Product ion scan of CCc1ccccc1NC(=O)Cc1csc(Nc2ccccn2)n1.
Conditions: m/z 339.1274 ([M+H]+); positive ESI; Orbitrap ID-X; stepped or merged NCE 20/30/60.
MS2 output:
strong (>30%): 190.0432 339.1268
medium (5-30%): 96.0440 105.0444 148.0754 163.0322 218.0382
weak (<5%): 44.9792 112.0211 119.0600 120.0553 149.0164 150.0243 157.0632 192.0588 321.1166
